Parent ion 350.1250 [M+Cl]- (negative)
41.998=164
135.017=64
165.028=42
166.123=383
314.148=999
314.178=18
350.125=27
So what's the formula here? C15H20F3N3O
SMILES: O=C(NCc1ncc(C(F)(F)F)[nH]1)C1CC1C1CCCCC1
Identified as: 2-cyclohexyl-N-{[4-(trifluoromethyl)-1H-imidazol-2-yl]methyl}cyclopropane-1-carboxamide
MS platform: Orbitrap ID-X
Collision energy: stepped or merged NCE 15/20/60
